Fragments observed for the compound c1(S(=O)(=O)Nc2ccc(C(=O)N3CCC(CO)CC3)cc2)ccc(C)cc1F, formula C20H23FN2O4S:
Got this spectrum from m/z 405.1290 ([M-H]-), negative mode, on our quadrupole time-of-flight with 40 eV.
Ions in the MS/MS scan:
179.0739, 32
232.1218, 76
233.1290, 92
289.1349, 27
320.1521, 49
321.1599, 126
337.1550, 621
341.1664, 173
385.1217, 220
405.1284, 999
